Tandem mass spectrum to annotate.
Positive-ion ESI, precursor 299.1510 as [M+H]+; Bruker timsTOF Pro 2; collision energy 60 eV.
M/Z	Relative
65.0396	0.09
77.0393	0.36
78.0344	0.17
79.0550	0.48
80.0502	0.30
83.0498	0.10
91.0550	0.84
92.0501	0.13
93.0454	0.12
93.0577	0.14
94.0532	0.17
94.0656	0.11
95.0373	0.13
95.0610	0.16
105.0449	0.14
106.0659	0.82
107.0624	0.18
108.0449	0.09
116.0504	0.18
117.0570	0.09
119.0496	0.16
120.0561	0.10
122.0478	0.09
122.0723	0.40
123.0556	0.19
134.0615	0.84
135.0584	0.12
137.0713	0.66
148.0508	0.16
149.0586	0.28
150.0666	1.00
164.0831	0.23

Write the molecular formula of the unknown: C16H18N4O2
Output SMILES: COc1cc2c(nn1)CCN(Cc1cccc(C(N)=O)c1)C2
